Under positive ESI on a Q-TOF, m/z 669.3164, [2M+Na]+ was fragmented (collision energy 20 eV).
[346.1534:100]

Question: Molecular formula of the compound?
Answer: C19H21N3O2
